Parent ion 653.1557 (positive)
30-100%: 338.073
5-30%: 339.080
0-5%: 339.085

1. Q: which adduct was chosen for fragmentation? [2M+Na]+
2. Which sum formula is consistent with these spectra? C13H12F3N3O3
3. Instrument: Bruker timsTOF Pro 2
4. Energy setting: stepped 20/40/60 eV
5. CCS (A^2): 238.5
